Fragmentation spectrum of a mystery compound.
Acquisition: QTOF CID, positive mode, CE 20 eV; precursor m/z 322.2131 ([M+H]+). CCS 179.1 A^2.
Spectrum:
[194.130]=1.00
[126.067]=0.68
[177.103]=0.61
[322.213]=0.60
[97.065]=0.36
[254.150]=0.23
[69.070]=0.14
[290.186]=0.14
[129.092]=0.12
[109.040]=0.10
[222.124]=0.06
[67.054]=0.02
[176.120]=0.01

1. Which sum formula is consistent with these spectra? C17H27N3O3
2. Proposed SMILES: COCC1(NC(=O)c2cc(C)n(C(C)C3CC3)n2)CCOCC1
3. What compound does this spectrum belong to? 1-(1-cyclopropylethyl)-N-[4-(methoxymethyl)oxan-4-yl]-5-methyl-1H-pyrazole-3-carboxamide
